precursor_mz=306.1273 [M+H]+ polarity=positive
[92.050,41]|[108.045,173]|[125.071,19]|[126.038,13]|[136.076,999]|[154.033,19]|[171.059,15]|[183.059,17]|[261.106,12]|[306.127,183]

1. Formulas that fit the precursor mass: C13H13F2N7 (-0.1 ppm), C15H19N3O2S (+0.7 ppm), C8H22ClFN5O2P (+5.4 ppm); 39 CHNOPSFCl formulas within 10 ppm
2. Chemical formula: C15H19N3O2S
3. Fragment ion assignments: 136.076 C8H10NO+, 108.045 C6H6NO+, 92.050 C6H6N+
4. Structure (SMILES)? CCOc1ncccc1CNC(=O)Cc1csc(CC)n1
5. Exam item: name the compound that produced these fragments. N-[(2-ethoxypyridin-3-yl)methyl]-2-(2-ethyl-1,3-thiazol-4-yl)acetamide
6. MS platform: Bruker timsTOF Pro 2
7. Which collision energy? 20 eV
8. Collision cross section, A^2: 176.0
